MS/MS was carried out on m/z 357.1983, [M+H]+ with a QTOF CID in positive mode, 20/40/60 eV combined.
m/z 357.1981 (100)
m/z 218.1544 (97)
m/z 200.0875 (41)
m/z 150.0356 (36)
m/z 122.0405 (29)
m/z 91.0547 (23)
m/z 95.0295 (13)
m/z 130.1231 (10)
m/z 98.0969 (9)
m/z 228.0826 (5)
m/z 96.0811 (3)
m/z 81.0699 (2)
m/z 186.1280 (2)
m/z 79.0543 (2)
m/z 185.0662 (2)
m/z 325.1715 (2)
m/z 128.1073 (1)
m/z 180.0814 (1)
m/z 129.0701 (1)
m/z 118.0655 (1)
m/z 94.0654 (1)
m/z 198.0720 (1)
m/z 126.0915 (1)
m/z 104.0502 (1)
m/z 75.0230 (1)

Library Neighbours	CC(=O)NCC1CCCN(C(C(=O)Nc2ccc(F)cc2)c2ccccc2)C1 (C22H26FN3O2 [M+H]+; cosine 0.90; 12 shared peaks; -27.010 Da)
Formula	C21H25FN2O2
Precursor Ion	C21H26FN2O2+
Fragments	218.1544 C14H20NO+; 200.0875 C13H11FN+; 150.0356 C8H5FNO+
Rdbe	10
Groups	amide; methoxy; tertiary amine; benzene ring; piperidine; aryl fluoride
Name	N-(4-fluorophenyl)-2-[4-(methoxymethyl)piperidin-1-yl]-2-phenylacetamide
Smiles	c1(C(C(=O)Nc2ccc(F)cc2)N2CCC(COC)CC2)ccccc1
